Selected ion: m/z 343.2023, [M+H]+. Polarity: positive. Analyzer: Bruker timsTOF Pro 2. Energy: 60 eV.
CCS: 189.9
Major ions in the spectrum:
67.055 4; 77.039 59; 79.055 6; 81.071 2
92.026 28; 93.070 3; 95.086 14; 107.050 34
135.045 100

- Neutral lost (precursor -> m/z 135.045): C12H20N2O
- Structurally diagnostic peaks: 135.045 = methylenedioxybenzyl or methoxybenzoyl, 77.039 = phenyl
- Which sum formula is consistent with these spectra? C20H26N2O3
- RDBE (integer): 9
- Resolved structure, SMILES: COc1ccc(C(=O)N2CCN(C(=O)CC3=CCCCC3)CC2)cc1
